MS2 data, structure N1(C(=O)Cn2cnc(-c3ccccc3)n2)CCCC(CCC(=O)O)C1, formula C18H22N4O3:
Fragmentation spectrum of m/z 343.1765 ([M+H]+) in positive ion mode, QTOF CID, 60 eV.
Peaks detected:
1) 96.0815   100 (C6H10N+)
2) 104.0503   35 (C7H6N+)
3) 94.0657   32 (C6H8N+)
4) 110.0970   27 (C7H12N+)
5) 81.0706   22 (C6H9+)
6) 170.1187   17 (C9H16NO2+)
7) 140.1078   13 (C8H14NO+)
8) 79.0550   11 (C6H7+)
9) 138.0919   10 (C8H12NO+)
10) 77.0393   10 (C6H5+)
11) 95.0861   8 (C7H11+)
12) 93.0700   7 (C7H9+)
13) 131.0607   6
14) 80.0496   6 (C5H6N+)
15) 156.1024   6 (C8H14NO2+)
16) 85.0648   6 (C5H9O+)
Collision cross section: 186.0
